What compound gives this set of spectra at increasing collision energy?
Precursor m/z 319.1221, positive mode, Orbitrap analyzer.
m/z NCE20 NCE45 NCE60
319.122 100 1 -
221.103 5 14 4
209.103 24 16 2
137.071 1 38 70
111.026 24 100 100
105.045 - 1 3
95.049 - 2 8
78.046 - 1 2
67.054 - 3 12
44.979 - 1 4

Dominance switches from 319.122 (C15H19N4O2S+) to 111.026 (C6H7S+) across the collision energy range.
adduct: [M+H]+
fragments: 221.103 C10H13N4O2+; 209.103 C9H13N4O2+; 111.026 C6H7S+
formula: C15H18N4O2S
smiles: O=C(NCCc1cccs1)c1cc(N2CCOCC2)ncn1
